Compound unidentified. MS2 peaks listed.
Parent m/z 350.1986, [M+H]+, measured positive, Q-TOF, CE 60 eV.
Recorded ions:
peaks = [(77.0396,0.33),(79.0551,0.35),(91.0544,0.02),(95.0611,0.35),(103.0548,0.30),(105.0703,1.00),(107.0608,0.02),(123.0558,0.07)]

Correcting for [M+H]+, the parent compound comes out at 350.1986 - 1.0073 = 349.1913 Da.
Tolerance 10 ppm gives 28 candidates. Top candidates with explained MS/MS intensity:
C17H24FN5O2 -0.2 ppm, 100%
C20H23N5O +3.0 ppm, 100%
C15H23F4N5 +6.8 ppm, 100%
Fragments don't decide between C20H23N5O and C15H23F4N5 here. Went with C20H23N5O (+3.0 ppm, RDBE 12).
Fragment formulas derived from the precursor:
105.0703 C8H9+, loss of C12H15N5O
103.0548 C8H7+, loss of C12H17N5O
95.0611 C5H7N2+, loss of C15H17N3O
79.0551 C6H7+, loss of C14H17N5O
77.0396 C6H5+, loss of C14H19N5O; phenyl
Fragment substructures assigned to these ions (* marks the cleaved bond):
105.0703 *CCc1ccccc1
103.0548 *CCc1ccccc1
95.0611 *Cc1cnn(C)c1
79.0551 *c1ccccc1
Everything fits Cn1cc(CC(=O)N2CCc3c(ncn3CCc3ccccc3)C2)cn1, a C20H23N5O molecule.
